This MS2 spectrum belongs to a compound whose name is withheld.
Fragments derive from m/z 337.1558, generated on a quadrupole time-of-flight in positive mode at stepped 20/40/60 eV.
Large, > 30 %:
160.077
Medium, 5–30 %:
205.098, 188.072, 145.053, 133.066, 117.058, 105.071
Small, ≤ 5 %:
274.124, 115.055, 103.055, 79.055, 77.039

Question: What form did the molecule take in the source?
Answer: [M+H]+
Question: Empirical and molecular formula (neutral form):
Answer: C20H20N2O3
Question: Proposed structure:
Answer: COc1ccc2[nH]cc(CC(=O)NC3c4ccccc4CC3O)c2c1
